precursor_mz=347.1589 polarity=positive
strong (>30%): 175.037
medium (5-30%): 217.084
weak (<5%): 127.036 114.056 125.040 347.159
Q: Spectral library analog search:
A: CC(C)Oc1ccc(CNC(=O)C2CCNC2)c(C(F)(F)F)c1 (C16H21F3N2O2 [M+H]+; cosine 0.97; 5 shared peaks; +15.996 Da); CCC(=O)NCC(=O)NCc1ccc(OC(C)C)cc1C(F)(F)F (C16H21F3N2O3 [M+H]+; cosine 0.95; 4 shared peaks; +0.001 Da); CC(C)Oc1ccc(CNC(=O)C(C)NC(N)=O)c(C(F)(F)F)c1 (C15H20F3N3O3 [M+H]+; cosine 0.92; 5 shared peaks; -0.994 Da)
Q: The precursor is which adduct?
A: [M+H]+
Q: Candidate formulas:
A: C17H25F2O3P (+2.0 ppm), C16H21F3N2O3 (+3.5 ppm), C11H19F5N6O (-7.0 ppm); 65 CHNOPSFCl formulas within 10 ppm
Q: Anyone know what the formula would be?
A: C16H21F3N2O3
Q: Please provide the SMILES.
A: CC(=O)NCCC(=O)NCc1ccc(OC(C)C)cc1C(F)(F)F
Q: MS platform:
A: Bruker timsTOF Pro 2
Q: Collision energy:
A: stepped 20/40/60 eV
Q: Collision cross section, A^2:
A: 185.1
